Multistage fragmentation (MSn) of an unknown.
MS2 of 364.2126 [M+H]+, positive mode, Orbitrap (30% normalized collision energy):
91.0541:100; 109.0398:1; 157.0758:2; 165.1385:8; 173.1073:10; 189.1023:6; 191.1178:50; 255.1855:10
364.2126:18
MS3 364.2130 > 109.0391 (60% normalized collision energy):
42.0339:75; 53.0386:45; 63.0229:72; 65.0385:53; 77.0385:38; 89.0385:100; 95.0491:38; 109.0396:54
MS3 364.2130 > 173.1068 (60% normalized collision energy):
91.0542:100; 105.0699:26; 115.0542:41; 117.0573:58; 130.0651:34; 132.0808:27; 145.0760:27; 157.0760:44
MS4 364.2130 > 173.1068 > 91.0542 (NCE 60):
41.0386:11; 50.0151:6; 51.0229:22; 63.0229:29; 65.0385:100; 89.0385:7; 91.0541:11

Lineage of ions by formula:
C21H26N5O+ -(C16H21N3)-> C5H5N2O+
C21H26N5O+ -(C10H13N3O)-> C11H13N2+ -(C4H6N2)-> C7H7+
Which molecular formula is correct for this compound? C21H25N5O
Top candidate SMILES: Cn1cc(C(=O)Nc2cnn(Cc3ccccc3)c2)c(C2CCCCC2)n1
Record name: N-(1-benzyl-1H-pyrazol-4-yl)-3-cyclohexyl-1-methyl-1H-pyrazole-4-carboxamide
